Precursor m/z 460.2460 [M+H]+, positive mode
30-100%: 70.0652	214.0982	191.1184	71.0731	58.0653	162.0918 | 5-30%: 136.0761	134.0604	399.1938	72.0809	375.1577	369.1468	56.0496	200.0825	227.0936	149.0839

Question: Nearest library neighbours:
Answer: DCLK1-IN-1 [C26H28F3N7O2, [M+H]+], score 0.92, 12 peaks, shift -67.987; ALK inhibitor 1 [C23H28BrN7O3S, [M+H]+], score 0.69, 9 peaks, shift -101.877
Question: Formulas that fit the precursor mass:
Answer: C25H29N7O2 (+1.0 ppm), C20H32F3N7S (-1.0 ppm), C22H35F6NS (-1.6 ppm); 60 CHNOPSFCl formulas within 5 ppm
Question: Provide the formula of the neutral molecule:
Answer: C25H29N7O2
Question: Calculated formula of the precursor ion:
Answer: C25H30N7O2+
Question: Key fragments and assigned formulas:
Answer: 191.1184 C11H15N2O+; 162.0918 C10H12NO+; 71.0731 C4H9N+; 70.0652 C4H8N+; 58.0653 C3H8N+
Question: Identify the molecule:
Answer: ERK5-IN-1
Question: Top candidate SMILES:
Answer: COc1cc(N2CCN(C)CC2)ccc1Nc1ncc2c(n1)N(C)c1ccccc1C(=O)N2C
Question: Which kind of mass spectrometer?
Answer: Orbitrap ID-X
Question: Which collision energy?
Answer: NCE 60
